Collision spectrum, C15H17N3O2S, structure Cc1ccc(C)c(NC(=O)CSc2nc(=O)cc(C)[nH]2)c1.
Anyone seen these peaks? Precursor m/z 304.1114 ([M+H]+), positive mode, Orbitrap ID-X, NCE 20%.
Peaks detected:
Big peaks (> 30 %): 183.0222 [C7H7N2O2S+]
Mid-size peaks (5–30 %): 176.1070,155.0270 [C6H7N2OS+],122.0961 [C8H12N+]
Small peaks (≤ 5 %): 148.1118
